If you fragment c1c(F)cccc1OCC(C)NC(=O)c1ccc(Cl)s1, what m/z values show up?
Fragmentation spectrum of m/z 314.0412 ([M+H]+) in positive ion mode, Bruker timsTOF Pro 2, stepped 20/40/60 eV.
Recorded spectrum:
strong (>30%): 144.9515 [C5H2ClOS+]
medium (5-30%): 72.9839 116.9564 [C4H2ClS+] 202.0094
weak (<5%): 314.0415 [C14H14ClFNO2S+]
